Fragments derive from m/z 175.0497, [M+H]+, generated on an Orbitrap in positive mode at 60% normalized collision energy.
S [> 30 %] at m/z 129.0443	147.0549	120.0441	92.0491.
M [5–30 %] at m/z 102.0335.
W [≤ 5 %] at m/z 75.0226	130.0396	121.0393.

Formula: C9H6N2O2
Smiles: O=C(O)c1ccc2cccnc2n1
Name: 1,8-Naphthyridine-2-carboxylic acid
